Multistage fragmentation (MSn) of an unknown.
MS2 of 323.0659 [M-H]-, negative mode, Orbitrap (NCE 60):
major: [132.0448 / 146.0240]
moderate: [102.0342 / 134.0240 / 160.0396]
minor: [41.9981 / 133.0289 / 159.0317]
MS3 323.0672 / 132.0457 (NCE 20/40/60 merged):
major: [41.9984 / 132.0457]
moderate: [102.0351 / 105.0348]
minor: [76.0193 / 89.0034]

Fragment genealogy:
C17H11N2O5-, minus C9H5NO4 gives C8H6NO-
{"formula": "C17H12N2O5", "smiles": "O=C(CN1C(=O)c2ccccc2C1=O)Nc1ccc2c(c1)OCO2"}
